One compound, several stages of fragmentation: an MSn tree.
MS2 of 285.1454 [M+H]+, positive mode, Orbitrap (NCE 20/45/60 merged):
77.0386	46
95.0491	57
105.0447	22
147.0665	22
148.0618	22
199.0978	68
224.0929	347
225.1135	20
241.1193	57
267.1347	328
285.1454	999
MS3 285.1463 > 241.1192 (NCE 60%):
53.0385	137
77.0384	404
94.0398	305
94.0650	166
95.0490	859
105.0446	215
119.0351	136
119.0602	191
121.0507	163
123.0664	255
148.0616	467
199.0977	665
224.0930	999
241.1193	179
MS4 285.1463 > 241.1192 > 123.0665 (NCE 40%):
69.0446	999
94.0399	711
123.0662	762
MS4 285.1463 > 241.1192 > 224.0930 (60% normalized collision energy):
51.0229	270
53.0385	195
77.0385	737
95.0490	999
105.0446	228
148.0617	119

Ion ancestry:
C14H17N6O+ -(C2H4O)-> C12H13N6+ -(H3N)-> C12H10N5+
What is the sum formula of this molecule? C14H16N6O. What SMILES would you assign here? Cn1ncc2c(Nc3ccccc3)nc(NCCO)nc21. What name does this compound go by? 2-((1-methyl-4-(phenylamino)-1H-pyrazolo(3,4-d)pyrimidin-6-yl)amino)ethanol.
